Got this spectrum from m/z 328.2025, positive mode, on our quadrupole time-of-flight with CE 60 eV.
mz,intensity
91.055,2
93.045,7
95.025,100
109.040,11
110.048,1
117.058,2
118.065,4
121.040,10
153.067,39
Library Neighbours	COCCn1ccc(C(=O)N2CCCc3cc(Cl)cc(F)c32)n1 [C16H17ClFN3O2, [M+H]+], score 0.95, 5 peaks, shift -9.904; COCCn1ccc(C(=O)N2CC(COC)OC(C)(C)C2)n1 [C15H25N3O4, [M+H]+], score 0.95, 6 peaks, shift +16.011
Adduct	[M+H]+
Neutral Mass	327.1947
Formula	C19H25N3O2
Rdbe	9
Groups	amide; methoxy; benzene ring; pyrazole
Smiles	c1ccc2c(c1)C(C(C)(C)C)CN2C(=O)c1ccn(CCOC)n1
